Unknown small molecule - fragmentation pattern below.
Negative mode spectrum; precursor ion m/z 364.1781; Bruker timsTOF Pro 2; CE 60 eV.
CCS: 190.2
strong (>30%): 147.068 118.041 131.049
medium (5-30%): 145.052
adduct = [M-H]-
formula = C20H23N5O2
smiles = O=C(NCc1nc2cccnc2[nH]1)C(c1ccccc1)N1CCC(O)CC1
